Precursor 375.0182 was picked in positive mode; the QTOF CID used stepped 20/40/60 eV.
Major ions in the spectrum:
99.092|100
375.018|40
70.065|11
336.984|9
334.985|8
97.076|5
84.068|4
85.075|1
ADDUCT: [M+H]+
FORMULA: C14H16BrFN2O2S
NAME: 1-(2-bromo-4-fluorobenzenesulfonyl)-4-(but-3-yn-1-yl)piperazine
SMILES: C#CCCN1CCN(S(=O)(=O)c2ccc(F)cc2Br)CC1
